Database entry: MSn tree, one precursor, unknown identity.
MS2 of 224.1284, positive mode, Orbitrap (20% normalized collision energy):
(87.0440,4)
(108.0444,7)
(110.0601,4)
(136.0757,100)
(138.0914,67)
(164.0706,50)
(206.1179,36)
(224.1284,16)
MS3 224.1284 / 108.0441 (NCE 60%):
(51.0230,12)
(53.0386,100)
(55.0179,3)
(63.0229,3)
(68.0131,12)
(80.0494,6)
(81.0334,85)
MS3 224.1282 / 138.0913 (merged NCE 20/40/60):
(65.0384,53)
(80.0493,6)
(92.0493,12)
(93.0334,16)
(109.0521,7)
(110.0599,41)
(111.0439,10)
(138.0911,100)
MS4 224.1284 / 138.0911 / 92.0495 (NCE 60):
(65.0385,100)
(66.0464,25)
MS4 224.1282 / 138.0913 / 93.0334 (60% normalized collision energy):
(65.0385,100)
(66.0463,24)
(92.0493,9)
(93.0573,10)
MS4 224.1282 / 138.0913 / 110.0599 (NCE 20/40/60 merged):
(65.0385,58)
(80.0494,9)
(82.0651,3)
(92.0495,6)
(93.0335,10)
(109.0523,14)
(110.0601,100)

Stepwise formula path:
C12H18NO3+, minus C6H12O2 gives C6H6NO+
C12H18NO3+, minus C4H6O2 gives C8H12NO+, minus C2H6O gives C6H6N+
C12H18NO3+, minus C4H6O2 gives C8H12NO+, minus C2H7N gives C6H5O+
C12H18NO3+, minus C4H6O2 gives C8H12NO+, minus C2H4 gives C6H8NO+
1. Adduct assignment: [M+H]+
2. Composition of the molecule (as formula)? C12H17NO3
3. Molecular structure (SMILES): CCOc1ccc(NC(=O)CC(C)O)cc1
4. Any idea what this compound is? Bucetin
